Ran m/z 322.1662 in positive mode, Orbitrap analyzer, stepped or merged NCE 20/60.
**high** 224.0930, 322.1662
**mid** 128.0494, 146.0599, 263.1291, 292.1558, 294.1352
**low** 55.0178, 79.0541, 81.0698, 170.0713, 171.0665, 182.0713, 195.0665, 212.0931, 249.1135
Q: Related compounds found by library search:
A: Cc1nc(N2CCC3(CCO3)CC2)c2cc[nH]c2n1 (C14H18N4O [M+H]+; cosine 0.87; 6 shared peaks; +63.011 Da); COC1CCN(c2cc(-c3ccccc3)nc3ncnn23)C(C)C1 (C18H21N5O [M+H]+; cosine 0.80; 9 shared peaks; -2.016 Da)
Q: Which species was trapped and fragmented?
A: [M+H]+
Q: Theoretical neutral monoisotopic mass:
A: 321.1590
Q: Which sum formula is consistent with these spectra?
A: C18H19N5O
Q: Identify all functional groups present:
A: benzene ring; piperidine; pyrimidine
Q: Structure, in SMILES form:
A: c1ccc(-c2cc(N3CCC4(CCO4)CC3)n3ncnc3n2)cc1
